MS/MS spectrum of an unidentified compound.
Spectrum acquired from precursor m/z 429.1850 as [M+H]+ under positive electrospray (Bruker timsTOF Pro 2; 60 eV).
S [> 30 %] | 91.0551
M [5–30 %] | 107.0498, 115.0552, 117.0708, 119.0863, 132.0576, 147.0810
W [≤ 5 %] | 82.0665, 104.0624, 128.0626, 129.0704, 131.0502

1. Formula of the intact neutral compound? C23H28N2O4S
2. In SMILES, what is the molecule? COc1ccccc1C1(C(=O)NC2CCN(S(=O)(=O)Cc3ccccc3)CC2)CC1
